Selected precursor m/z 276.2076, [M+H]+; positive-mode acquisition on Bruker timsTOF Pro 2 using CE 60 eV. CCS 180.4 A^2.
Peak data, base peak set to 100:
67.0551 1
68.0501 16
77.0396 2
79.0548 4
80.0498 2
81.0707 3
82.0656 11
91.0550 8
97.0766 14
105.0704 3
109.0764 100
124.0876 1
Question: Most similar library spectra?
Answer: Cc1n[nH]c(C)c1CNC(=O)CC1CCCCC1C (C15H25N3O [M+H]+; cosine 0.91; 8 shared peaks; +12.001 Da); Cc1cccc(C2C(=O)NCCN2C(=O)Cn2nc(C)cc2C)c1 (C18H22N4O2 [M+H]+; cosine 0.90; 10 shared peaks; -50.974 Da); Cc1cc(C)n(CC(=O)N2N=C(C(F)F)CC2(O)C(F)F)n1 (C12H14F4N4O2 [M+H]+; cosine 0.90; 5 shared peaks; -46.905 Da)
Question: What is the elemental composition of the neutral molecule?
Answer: C16H25N3O
Question: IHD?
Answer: 6
Question: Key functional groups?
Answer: amide, pyrazole
Question: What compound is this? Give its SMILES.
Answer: Cc1n[nH]c(C)c1CNC(=O)C1CC1C1CCCCC1
Question: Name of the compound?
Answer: 2-cyclohexyl-N-[(3,5-dimethyl-1H-pyrazol-4-yl)methyl]cyclopropane-1-carboxamide
